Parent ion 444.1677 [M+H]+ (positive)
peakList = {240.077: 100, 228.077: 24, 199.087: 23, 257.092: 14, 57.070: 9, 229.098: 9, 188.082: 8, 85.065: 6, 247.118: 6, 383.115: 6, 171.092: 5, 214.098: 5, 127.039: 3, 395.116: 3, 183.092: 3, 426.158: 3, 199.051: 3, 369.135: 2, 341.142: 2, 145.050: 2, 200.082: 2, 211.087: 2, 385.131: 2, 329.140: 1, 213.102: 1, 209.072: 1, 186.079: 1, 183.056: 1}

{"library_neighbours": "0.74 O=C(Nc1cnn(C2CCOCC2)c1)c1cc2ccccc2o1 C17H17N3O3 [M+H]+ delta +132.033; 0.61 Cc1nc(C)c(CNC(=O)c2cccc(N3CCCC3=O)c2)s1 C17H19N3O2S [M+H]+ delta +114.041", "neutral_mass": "443.1594", "candidate_formulas": "C19H30ClF3NO3P (+0.1 ppm), C17H27ClN7O3P (+0.6 ppm), C24H21N5O4 (+2.4 ppm), C11H28F2N5O9P (+2.6 ppm); 95 CHNOPSFCl formulas within 5 ppm", "formula": "C24H21N5O4", "fragments": "240.077 C13H10N3O2+, 228.077 C12H10N3O2+, 199.087 C12H11N2O+", "diagnostic_ions": "57.070 = butyl cation", "np_class": "Alkaloids > Anthranilic acid alkaloids", "smiles": "C1(C)NC2N(C1=O)c1ccccc1C21CC2C(=O)N(C)C(O1)c1nc3ccccc3c(=O)n12", "name": "Cottoquinazoline F", "reported_from": "Aspergillus fischeri", "instrument": "Orbitrap ID-X", "collision_energy": "NCE 30"}
